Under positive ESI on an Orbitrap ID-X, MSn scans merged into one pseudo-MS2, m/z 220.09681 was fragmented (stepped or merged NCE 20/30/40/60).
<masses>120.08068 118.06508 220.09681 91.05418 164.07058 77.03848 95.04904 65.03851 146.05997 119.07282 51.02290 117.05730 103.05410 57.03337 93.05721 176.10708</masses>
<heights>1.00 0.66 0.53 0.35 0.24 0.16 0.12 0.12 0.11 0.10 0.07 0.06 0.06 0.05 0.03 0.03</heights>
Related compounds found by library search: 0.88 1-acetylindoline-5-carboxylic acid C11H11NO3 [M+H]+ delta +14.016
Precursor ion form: [M+H]+
Possible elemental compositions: C12H13NO3 (0.0 ppm), C10H15F2NS (+0.9 ppm), C7H14ClN5O (+3.9 ppm), C6H14N5O2P (+4.7 ppm)
Which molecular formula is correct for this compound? C12H13NO3
Formula, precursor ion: C12H14NO3+
Which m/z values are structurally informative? 91.05418 = benzyl/tropylium; 77.03848 = phenyl
Structure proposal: CCC(=O)N1CCc2cc(C(=O)O)ccc21
